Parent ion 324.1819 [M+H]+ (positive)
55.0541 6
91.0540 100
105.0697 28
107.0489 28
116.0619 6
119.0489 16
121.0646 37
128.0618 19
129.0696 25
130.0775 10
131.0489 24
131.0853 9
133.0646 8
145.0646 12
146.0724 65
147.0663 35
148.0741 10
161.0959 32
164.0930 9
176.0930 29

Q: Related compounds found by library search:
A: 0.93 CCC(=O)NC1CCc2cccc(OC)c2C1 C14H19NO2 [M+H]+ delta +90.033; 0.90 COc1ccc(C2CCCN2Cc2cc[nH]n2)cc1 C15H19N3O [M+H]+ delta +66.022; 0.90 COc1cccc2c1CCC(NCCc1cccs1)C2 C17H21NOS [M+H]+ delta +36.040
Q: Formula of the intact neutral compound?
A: C18H21N5O
Q: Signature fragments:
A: 91.0540 = benzyl/tropylium
Q: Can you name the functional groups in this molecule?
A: methoxy, benzene ring, pyrrolidine, pyrazole, pyrimidine
Q: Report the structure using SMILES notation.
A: c1ccc(C2CCCN2c2nc(C)nc3c2cnn3C)cc1OC
Q: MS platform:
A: Orbitrap ID-X
Q: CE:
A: NCE 60
